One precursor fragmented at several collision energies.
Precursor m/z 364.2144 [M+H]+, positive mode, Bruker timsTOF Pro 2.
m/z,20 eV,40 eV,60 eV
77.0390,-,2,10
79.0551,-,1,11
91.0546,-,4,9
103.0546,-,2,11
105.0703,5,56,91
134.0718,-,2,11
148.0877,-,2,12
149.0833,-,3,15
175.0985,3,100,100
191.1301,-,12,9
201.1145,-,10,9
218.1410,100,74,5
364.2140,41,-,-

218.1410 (C11H16N5+) is most intense at low collision energy but is overtaken by 175.0985 (C9H11N4+) at high collision energy.
{"formula": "C21H25N5O", "smiles": "Cc1nnc(N2CCN(C(=O)CC(C)c3ccccc3)CC2)c(C#N)c1C"}
